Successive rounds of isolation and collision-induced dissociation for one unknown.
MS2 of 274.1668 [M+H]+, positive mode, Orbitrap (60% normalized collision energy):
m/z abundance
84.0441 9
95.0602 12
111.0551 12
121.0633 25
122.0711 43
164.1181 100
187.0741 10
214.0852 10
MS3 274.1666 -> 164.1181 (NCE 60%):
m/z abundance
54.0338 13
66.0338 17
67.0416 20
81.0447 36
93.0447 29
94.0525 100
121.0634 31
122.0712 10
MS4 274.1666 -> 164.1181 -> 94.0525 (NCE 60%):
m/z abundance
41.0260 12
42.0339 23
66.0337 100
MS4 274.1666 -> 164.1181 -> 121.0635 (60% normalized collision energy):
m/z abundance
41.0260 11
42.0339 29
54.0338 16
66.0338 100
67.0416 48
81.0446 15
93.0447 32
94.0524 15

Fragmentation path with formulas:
C14H20N5O+ -(C5H6N2O)-> C9H14N3+ -(C4H8N)-> C5H6N2+
C14H20N5O+ -(C5H6N2O)-> C9H14N3+ -(C3H7)-> C6H7N3+
Suggest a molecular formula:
C14H19N5O
SMILES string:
O=c1cc(C)nc(CNc2cc(CC(C)C)ncn2)[nH]1
